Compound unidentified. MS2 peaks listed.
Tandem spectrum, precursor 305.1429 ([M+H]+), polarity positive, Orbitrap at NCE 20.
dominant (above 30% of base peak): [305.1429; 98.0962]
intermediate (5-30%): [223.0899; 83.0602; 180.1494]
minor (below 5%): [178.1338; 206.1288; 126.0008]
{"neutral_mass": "304.1358", "precursor_ion": "C15H21N4OS+", "formula": "C15H20N4OS", "rdbe": "8", "groups": "urea, piperidine, thiophene, imidazole", "smiles": "Cc1nccn1CC1CCN(C(=O)Nc2cccs2)CC1"}
